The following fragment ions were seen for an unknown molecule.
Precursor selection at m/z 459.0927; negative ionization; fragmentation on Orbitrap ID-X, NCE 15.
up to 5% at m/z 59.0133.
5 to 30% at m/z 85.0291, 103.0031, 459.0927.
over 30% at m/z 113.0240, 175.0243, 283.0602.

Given [M-H]-, one obtains M = 459.0927 + 1.0073 = 460.1000 Da.
Tolerance 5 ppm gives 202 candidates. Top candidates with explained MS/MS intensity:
C14H24N2O13S +0.1 ppm, 100%
C20H22F2O8S -0.8 ppm, 100%
C14H21F5O11 -0.9 ppm, 100%
C22H20O11 -1.3 ppm, 100%
Result: C22H20O11 (-1.3 ppm, RDBE 13). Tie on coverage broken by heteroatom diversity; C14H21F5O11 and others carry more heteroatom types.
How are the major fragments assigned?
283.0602 C16H11O5-, loss of an anhydro-hexuronic acid (C6H8O6)
175.0243 C6H7O6-, loss of C16H12O5; glucuronate minus water
113.0240 C5H5O3-, loss of C17H14O8; hexuronic-acid or hexose ring fragment
103.0031 C3H3O4-, loss of C19H16O7
85.0291 C4H5O2-, loss of C18H14O9
59.0133 C2H3O2-, loss of C20H16O9; acetate or sugar cross-ring ion
What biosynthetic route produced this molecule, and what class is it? Shikimates and Phenylpropanoids / Flavonoids / Flavones
In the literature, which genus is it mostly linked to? Scutellaria
Annotated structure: Wogonoside (C22H20O11), COc1c(OC2OC(C(=O)O)C(O)C(O)C2O)cc(O)c2c(=O)cc(-c3ccccc3)oc12
